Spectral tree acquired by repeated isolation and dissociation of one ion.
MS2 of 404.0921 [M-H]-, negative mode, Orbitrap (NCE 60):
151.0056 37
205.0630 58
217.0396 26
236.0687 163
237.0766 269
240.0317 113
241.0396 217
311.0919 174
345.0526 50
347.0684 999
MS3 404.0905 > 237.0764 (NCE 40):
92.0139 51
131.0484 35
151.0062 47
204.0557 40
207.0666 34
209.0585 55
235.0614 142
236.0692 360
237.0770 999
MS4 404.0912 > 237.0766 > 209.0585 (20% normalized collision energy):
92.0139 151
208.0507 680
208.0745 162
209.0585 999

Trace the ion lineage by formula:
C21H15ClN5O2- -(C8H6ClNO)-> C13H9N4O- -(CH2N)-> C12H7N3O-
formula	C21H16ClN5O2
name	4-{2-[(4-CHLOROPHENYL)AMINO]-1H-1,3-BENZODIAZOLE-5-CARBONYL}-N-METHYLPYRIDINE-2-CARBOXAMIDE
smiles	CNC(=O)c1cc(C(=O)c2ccc3nc(Nc4ccc(Cl)cc4)[nH]c3c2)ccn1
